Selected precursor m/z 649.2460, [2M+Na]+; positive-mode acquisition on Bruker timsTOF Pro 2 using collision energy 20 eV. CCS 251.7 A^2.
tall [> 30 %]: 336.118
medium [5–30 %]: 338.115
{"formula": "C14H23N3OS2", "precursor_ion": "C28H46N6NaO2S4+"}
